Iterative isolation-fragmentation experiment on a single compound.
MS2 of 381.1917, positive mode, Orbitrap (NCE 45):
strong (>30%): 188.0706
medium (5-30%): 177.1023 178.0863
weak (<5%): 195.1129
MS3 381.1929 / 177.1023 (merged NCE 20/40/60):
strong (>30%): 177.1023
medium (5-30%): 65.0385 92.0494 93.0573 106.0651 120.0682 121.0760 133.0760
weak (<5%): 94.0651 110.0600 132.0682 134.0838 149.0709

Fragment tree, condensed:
C21H25N4O3+, minus C11H12N2O2 gives C10H13N2O+
Adduct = [M+H]+
Formula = C21H24N4O3
Smiles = c12ccc(C(=O)NCc3cccc(N4CCOCC4)n3)cc1NC(=O)C2(C)C
